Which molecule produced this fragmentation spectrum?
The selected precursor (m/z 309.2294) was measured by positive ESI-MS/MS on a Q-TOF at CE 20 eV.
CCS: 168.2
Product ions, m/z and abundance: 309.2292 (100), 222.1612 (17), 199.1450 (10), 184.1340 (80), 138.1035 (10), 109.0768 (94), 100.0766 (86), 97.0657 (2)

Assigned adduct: [M+H]+. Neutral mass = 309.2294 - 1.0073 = 308.2221 Da.
Mass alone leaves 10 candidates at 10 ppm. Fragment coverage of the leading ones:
C13H29FN4O3 -0.8 ppm, 69%
C16H28N4O2 +2.9 ppm, 100%
C9H25FN10O +7.9 ppm, 100%
Equal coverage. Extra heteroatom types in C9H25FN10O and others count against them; C16H28N4O2 stands (+2.9 ppm, RDBE 5).
Diagnostic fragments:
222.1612 C12H20N3O+, loss of morpholine (C4H9NO)
199.1450 C10H19N2O2+, loss of C6H10N2
184.1340 C10H18NO2+, loss of C6H11N3
138.1035 C7H12N3+, loss of C9H17NO2
109.0768 C6H9N2+, loss of C10H20N2O2
100.0766 C5H10NO+, loss of C11H19N3O; methylene-morpholinium
These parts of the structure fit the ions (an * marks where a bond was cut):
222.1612 *C1(CNCc2c(C)cnn2C)CCCOC1
199.1450 *NCC1(N2CCOCC2)CCCOC1
184.1340 *CC1(N2CCOCC2)CCCOC1
138.1035 *CNCc1c(C)cnn1C
Spectrum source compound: c1(C)cnn(C)c1CNCC1(N2CCOCC2)CCCOC1, C16H28N4O2.
